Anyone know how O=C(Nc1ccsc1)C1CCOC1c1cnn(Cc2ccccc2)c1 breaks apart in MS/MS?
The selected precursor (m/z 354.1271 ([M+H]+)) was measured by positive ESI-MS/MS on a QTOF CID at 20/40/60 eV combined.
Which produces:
TALL, > 30 %: 354.127,91.055
MEDIUM, 5–30 %: 336.117,268.088,229.134,178.034,139.087,121.077
SHORT, ≤ 5 %: 262.066,246.070,216.048,196.043,159.092,126.001,81.045
Collision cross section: 191.7
